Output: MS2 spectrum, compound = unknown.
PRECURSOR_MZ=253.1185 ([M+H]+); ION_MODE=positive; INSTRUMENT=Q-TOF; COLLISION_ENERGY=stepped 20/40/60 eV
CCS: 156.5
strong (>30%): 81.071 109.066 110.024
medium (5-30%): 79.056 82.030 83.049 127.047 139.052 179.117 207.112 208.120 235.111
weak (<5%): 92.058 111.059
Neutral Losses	CH2O2 (formic acid (or H2O + CO)) to 207.112
Formula	C12H16N2O4
Smiles	Cc1ncoc1C(=O)NCC(CC1CC1)C(=O)O
